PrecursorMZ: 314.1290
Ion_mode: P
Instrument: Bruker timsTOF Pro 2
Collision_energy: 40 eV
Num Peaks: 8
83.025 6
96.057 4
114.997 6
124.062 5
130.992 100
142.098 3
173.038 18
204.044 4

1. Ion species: [M+H]+
2. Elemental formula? C12H19N5O3S
3. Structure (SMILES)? CC(C)n1cc(S(=O)(=O)Nc2noc(C(C)(C)C)n2)cn1
